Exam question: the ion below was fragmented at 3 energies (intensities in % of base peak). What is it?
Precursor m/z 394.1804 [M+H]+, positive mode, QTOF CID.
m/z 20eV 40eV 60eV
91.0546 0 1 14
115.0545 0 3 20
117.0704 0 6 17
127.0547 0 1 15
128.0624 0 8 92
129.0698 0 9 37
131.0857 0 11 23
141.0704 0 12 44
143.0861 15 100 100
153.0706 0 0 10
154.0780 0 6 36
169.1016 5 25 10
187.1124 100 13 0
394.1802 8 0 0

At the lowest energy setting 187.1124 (C13H15O+) is the base peak; at the highest, 143.0861 (C11H11+) is.
- Major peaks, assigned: 187.1124 C13H15O+, 169.1016 C13H13+, 154.0780 C12H10+, 153.0706 C12H9+, 143.0861 C11H11+, 141.0704 C11H9+, 131.0857 C10H11+, 129.0698 C10H9+
- Formula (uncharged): C19H27N3O4S
- Tentative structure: NS(=O)(=O)N1CCC(C(=O)NC2c3ccccc3CC23CCOCC3)CC1
